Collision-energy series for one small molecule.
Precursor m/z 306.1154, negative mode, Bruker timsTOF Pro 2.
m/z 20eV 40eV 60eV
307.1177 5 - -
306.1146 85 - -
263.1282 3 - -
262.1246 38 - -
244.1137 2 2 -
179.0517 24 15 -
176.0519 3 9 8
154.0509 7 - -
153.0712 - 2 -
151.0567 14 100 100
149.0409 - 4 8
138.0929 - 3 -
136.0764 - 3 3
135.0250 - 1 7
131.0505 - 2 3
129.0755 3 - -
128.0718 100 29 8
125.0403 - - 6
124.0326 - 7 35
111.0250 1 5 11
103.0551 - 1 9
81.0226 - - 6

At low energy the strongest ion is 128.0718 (C6H10NO2-), but at high energy 151.0567 (C9H8FO-) outgrows it.
How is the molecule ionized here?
[M-H]-
Neutral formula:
C16H18FNO4
Suggested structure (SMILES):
O=C(NC(CC1CC1)C(=O)O)C1COc2cc(F)ccc2C1
